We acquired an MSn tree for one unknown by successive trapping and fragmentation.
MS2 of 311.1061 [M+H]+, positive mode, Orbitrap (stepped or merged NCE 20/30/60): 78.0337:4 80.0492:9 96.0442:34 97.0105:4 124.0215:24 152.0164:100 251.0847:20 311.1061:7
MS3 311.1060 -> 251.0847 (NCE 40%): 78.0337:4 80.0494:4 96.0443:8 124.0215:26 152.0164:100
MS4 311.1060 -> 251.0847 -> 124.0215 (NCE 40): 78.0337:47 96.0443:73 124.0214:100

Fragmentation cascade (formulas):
C14H19N2O4S+ -(C2H4O2)-> C12H15N2O2S+ -(C6H9NO2)-> C6H6NS+
1. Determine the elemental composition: C14H18N2O4S
2. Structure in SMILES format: COC(=O)C1CC(OC)CN1C(=O)c1cccnc1SC
